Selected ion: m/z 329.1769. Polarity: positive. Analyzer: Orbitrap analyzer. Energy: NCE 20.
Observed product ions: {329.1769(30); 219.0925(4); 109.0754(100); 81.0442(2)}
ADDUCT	[M+H]+
CANDIDATE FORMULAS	C18H21FN4O (-1.0 ppm), C20H25ClN2 (-3.1 ppm), C15H27F3O2S (+3.8 ppm); 20 CHNOPSFCl formulas within 5 ppm
FORMULA	C18H21FN4O
PRECURSOR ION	C18H22FN4O+
SMILES	CCn1nccc1CN1CCC(c2noc3cc(F)ccc23)CC1
